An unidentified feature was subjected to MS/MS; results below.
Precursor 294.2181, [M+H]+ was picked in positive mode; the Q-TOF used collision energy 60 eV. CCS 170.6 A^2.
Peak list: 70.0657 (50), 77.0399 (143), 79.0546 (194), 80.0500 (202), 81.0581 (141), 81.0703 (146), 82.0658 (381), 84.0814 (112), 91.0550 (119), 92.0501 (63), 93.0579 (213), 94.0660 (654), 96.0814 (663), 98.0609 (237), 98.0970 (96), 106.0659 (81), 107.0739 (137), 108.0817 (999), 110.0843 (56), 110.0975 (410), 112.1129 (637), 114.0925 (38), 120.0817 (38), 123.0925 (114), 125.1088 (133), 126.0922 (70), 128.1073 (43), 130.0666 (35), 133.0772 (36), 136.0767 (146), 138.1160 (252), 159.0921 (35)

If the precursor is [M+H]+, then M = 294.2181 - 1.0073 = 293.2108 Da.
Formula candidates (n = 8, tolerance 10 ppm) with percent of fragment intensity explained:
C9H27N9S -0.6 ppm, 47%
C16H27N3O2 +1.7 ppm, 99%
C9H24FN9O +7.0 ppm, 60%
C16H27N3O2 was retained as the molecular formula: +1.7 ppm, RDBE 5, best fragment agreement.
What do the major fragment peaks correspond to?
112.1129 C7H14N+, loss of C9H14N2O2
110.0975 C7H12N+, loss of C9H16N2O2
108.0817 C7H10N+, loss of C9H18N2O2
96.0814 C6H10N+, loss of C10H18N2O2
94.0660 C6H8N+, loss of C10H20N2O2
Conclusion: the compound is CN(C)CC1(O)CCN(Cc2noc3c2CCCC3)CC1, formula C16H27N3O2.
